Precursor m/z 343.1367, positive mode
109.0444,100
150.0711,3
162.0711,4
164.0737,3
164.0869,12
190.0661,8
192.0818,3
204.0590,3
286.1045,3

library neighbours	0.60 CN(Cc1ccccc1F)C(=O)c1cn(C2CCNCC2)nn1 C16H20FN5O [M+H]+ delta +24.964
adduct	[M+H]+
neutral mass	342.1292
formula	C18H16F2N4O
precursor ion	C18H17F2N4O+
groups	amide, benzene ring, aryl fluoride
smiles	Cc1ccc(F)cc1-n1nnc(C(=O)NCc2ccccc2F)c1C
instrument	Orbitrap ID-X
collision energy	NCE 30%
